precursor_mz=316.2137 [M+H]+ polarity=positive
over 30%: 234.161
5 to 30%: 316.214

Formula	C17H25N5O
Fragments	234.161 C13H20N3O+
Rdbe	8
Smiles	Cc1nccn1CCCC(=O)N1CCCCC1Cn1cccn1
Instrument	Bruker timsTOF Pro 2
Collision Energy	20 eV
Ccs	169.1
